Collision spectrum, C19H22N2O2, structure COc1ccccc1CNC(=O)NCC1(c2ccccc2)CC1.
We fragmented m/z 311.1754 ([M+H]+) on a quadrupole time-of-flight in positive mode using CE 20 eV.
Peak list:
big peaks [> 30 %]	121.0654 [C8H9O+]
mid-size peaks [5–30 %]	91.0547 [C7H7+] 148.1127 [C10H14N+] 311.1756 [C19H23N2O2+]
small peaks [≤ 5 %]	93.0703 [C7H9+]
Ion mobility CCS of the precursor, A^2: 169.1
